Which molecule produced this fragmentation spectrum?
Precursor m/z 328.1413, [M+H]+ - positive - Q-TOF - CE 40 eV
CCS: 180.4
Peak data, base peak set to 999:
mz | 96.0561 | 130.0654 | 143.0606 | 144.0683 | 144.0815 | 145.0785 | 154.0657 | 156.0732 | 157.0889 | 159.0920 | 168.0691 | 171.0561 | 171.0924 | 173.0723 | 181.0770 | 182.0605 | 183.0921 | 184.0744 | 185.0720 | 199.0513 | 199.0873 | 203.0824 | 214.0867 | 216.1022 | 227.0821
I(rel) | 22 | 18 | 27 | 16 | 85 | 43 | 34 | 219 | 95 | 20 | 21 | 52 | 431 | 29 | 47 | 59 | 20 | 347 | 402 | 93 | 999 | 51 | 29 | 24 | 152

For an [M+H]+ ion, the uncharged species has mass 328.1413 - 1.0073 = 327.1340 Da.
Only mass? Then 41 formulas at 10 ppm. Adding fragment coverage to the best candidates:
C16H17N5O3 +2.7 ppm, 76%
C10H18N9O2P +5.9 ppm, 45%
C11H15F2N9O -8.4 ppm, 72%
C21H17N3O -9.6 ppm, 66%
Under C16H17N5O3, m/z 199.0513 reads as C11H7N2O2+; under C11H15F2N9O it has no valid formula.
Fragment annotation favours C16H17N5O3, with a +2.7 ppm error and RDBE of 11.
Fragments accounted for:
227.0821 C13H11N2O2+, loss of C3H7N3O
203.0824 C11H11N2O2+, loss of C5H7N3O
199.0873 C12H11N2O+, loss of C4H7N3O2
199.0513 C11H7N2O2+, loss of C5H11N3O
185.0720 C11H9N2O+, loss of C5H9N3O2
182.0605 C12H8NO+, loss of C4H10N4O2
171.0924 C11H11N2+, loss of C5H7N3O3
171.0561 C10H7N2O+, loss of C6H11N3O2
144.0815 C10H10N+, loss of C6H8N4O3
For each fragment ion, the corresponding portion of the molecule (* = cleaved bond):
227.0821 *C(=O)c1c(NC(=O)C(*)C)c2ccccc2n1C
203.0824 *Nc1c(C(=O)OC)n(C)c2ccccc12
199.0873 *c1c(NC(=O)C(*)C)c2ccccc2n1C
199.0513 *C(=O)Nc1c(C(*)=O)n(C)c2ccccc12
The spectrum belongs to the C16H17N5O3 compound c1cccc2c(NC(=O)C(C)n3cncn3)c(C(=O)OC)n(C)c12.
